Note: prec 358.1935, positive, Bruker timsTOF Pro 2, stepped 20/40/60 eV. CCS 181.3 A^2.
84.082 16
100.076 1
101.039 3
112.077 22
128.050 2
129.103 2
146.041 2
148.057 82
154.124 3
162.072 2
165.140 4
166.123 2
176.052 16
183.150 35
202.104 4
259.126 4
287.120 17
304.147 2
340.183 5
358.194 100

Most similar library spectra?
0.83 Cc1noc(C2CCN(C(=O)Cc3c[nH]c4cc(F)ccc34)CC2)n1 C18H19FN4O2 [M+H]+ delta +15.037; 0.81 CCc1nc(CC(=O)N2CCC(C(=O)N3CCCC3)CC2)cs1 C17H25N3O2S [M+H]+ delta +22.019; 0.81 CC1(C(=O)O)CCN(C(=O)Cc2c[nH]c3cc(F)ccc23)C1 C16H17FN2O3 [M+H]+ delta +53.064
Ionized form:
[M+H]+
From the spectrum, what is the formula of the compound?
C20H24FN3O2
Q: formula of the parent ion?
C20H25FN3O2+
Do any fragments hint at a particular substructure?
84.082 = tetrahydropyridinium (piperidine type)
Write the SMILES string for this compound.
O=C(NCC1CC1)C1CCCN(C(=O)Cc2c[nH]c3ccc(F)cc23)C1
